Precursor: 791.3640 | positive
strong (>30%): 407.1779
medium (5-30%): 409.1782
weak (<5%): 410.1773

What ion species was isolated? [2M+Na]+. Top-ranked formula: C22H28N2O2S. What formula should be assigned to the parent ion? C44H56N4NaO4S2+. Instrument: Bruker timsTOF Pro 2. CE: 60 eV. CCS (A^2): 286.1.
